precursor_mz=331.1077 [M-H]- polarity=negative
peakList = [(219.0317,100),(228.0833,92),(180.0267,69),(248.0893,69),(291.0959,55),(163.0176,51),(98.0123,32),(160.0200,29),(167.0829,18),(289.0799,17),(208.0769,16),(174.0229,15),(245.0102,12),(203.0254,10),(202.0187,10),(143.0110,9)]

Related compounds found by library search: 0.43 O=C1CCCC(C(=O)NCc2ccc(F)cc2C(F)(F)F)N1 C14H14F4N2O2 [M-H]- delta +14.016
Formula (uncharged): C15H16F4N2O2
Interpreted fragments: 248.0893 C14H12F2NO-, 228.0833 C14H11FNO-, 219.0317 C9H5F4NO-
Structure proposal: NC(=O)CN(C(=O)c1ccc(F)c(C(F)(F)F)c1)C1CCCC1
Instrument: Bruker timsTOF Pro 2
Energy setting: 40 eV
Collision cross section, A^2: 172.8
